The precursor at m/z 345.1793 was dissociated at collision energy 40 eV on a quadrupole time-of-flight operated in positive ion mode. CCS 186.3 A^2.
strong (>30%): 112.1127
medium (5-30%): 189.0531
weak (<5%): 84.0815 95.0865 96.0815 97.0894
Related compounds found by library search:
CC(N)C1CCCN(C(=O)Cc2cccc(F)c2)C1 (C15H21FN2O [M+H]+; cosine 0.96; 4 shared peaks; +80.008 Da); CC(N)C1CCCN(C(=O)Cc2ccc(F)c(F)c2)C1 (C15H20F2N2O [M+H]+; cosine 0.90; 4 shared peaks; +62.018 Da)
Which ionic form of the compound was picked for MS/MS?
[M+H]+
State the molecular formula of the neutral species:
C17H23F3N2O2
Which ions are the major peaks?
189.0531 C9H8F3O+, 112.1127 C7H14N+, 97.0894 C6H11N+, 84.0815 C5H10N+
What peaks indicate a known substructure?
84.0815 = tetrahydropyridinium (piperidine type)
DBE:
6
Structural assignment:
CC1(C)CCCNC1C(=O)NCc1ccc(OCC(F)(F)F)cc1
Which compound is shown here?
3,3-dimethyl-N-{[4-(2,2,2-trifluoroethoxy)phenyl]methyl}piperidine-2-carboxamide
